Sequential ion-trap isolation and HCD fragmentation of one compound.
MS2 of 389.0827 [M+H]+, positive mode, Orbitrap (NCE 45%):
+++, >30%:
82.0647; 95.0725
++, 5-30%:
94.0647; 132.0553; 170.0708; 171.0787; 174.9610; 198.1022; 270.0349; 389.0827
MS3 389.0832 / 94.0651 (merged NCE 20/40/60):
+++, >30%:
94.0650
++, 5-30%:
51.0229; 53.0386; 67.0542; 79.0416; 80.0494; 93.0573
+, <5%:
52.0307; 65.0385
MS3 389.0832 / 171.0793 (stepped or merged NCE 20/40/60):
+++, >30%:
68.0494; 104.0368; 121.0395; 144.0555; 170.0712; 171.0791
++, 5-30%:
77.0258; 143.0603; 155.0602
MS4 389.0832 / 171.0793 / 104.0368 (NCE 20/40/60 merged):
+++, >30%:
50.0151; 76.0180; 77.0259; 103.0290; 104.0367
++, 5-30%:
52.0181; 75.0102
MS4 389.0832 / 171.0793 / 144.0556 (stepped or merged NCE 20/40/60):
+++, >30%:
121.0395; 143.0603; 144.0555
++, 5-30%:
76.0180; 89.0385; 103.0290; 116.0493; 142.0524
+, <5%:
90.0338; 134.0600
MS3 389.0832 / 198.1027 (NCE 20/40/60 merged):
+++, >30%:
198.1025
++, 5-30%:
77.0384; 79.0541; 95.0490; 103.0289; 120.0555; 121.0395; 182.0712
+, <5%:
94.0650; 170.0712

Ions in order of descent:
C18H18ClN4O2S+, minus C12H10ClN3O2S gives C6H8N+
C18H18ClN4O2S+, minus C8H9ClNO2S gives C10H9N3+, minus C4H5N gives C6H4N2+
C18H18ClN4O2S+, minus C8H9ClNO2S gives C10H9N3+, minus C2H3 gives C8H6N3+
C18H18ClN4O2S+, minus C6H6ClNO2S gives C12H12N3+
1. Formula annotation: C18H17ClN4O2S
2. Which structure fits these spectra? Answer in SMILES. S(=O)(=O)(c1ccccc1Cl)N1CCC2CN(c3ccc(C#N)cn3)CC21
3. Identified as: 6-[1-(2-chlorobenzenesulfonyl)-octahydropyrrolo[2,3-c]pyrrol-5-yl]pyridine-3-carbonitrile
